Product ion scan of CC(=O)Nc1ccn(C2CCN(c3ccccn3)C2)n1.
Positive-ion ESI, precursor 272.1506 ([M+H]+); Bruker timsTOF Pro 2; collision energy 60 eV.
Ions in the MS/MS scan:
78.034[100] [C5H4N+], 91.054[4], 95.060[6] [C5H7N2+], 107.061[5] [C6H7N2+], 117.058[5] [C8H7N+], 118.065[7] [C8H8N+], 119.061[20] [C7H7N2+], 130.065[5] [C9H8N+], 131.061[42] [C8H7N2+], 132.068[31] [C8H8N2+], 145.077[12] [C9H9N2+], 147.092[14] [C9H11N2+]
CCS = 156.3
